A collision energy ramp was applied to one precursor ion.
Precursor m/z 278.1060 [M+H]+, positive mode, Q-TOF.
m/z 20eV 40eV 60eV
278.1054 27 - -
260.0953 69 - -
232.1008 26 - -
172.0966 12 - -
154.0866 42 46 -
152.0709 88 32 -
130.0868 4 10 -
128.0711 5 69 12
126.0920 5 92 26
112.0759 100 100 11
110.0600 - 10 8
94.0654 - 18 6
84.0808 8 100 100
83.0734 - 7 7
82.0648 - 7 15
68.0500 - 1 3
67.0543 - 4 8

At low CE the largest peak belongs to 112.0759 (C6H10NO+); by high CE, 84.0808 (C5H10N+) is largest.
Question: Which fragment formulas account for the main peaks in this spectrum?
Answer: 260.0953 C11H18NO4S+, 232.1008 C10H18NO3S+, 172.0966 C8H14NO3+, 154.0866 C8H12NO2+, 152.0709 C8H10NO2+, 128.0711 C6H10NO2+, 126.0920 C7H12NO+, 112.0759 C6H10NO+
Question: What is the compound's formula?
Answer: C11H19NO5S
Question: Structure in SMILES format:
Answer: CC(C)S(=O)(=O)CC(=O)N1CCCC(C(=O)O)C1
